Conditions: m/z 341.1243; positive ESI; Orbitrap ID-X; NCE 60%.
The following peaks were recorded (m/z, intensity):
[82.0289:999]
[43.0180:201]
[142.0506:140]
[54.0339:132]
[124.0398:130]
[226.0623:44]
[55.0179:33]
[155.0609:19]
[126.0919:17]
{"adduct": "[M+H]+", "formula": "C17H16N4O4", "groups": "carboxylic acid; amide; benzene ring; pyrazole", "smiles": "c1(-n2ncc(C(=O)O)c2C)cccc(NC(=O)c2c(C)noc2C)c1"}
